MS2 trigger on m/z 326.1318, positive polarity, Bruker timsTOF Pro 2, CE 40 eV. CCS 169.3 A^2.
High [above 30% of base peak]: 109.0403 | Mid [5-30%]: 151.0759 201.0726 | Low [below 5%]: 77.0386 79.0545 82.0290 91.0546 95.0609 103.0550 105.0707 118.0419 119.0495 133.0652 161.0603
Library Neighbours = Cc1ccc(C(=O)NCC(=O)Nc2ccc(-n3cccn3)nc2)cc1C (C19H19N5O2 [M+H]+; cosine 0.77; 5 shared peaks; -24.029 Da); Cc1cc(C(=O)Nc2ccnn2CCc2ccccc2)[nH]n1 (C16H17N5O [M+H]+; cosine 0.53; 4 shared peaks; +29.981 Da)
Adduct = [M+H]+
Neutral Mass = 325.1238
Candidate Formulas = C15H17F2N3O3 (+2.2 ppm), C19H20NO2P (+4.2 ppm), C18H16FN3O2 (+5.7 ppm), C23H16FN (-6.6 ppm); 45 CHNOPSFCl formulas within 10 ppm
Formula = C15H17F2N3O3
Fragments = 201.0726 C10H11F2O2+, 151.0759 C9H11O2+, 119.0495 C8H7O+
Diagnostic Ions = 91.0546 = benzyl/tropylium
Rdbe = 8
Groups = amide; methoxy; benzene ring; pyrazole
Smiles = COc1cc(CCNC(=O)c2cnn(C)c2)ccc1OC(F)F
Name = N-{2-[4-(difluoromethoxy)-3-methoxyphenyl]ethyl}-1-methyl-1H-pyrazole-4-carboxamide
